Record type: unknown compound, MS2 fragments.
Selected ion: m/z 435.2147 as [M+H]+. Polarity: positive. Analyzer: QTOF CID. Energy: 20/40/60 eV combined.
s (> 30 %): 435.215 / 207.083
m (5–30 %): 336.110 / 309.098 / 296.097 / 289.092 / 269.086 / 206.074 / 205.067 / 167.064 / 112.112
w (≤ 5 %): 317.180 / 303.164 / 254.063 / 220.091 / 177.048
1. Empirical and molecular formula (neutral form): C21H28F2N6S
2. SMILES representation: N1(Cc2nc(N(C)Cc3nccn3C(F)F)c3c(C)c(C)sc3n2)CCC(C)CC1
